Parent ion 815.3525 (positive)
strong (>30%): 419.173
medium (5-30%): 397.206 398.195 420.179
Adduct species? [2M+Na]+. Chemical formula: C18H28N4O4S. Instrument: Bruker timsTOF Pro 2. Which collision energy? 20 eV. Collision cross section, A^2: 272.3.
